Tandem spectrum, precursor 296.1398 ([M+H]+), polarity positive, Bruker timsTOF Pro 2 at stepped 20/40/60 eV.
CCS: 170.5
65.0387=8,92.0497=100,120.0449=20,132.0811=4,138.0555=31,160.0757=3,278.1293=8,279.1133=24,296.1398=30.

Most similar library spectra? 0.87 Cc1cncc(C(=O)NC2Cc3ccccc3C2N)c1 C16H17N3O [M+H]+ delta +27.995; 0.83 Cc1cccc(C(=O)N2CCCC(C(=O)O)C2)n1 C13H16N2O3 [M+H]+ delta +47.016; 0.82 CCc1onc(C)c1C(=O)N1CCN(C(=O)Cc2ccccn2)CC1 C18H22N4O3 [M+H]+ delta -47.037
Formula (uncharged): C17H17N3O2
Write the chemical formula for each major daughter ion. 279.1133 C17H15N2O2+; 120.0449 C7H6NO+; 92.0497 C6H6N+
Structure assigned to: 1-(6-methylpyridine-2-carbonyl)-1,2,3,4-tetrahydroquinoline-5-carboxamide
Suggested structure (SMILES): Cc1cccc(C(=O)N2CCCc3c(C(N)=O)cccc32)n1
